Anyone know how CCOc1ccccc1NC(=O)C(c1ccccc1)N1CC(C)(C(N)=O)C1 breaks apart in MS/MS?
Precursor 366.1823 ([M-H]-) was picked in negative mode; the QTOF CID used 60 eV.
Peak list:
-----
- 171.0689   0.06
- 134.0252   1.00
- 118.0672   0.38
- 116.0506   0.36
- 108.0451   0.55
- 107.0381   0.44
- 102.0349   0.02
- 77.0391   0.02
-----
CCS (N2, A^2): 190.3
